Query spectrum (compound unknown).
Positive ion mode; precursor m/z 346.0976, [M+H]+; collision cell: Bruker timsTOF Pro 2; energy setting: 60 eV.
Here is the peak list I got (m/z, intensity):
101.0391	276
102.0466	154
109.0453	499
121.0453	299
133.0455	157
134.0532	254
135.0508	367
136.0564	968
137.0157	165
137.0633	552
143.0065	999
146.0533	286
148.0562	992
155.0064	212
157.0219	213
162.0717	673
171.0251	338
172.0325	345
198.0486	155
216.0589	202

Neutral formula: C14H17ClFN3O4
Assigned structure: NC(=O)NC(CO)C(=O)N1CCOC(c2ccc(F)cc2Cl)C1
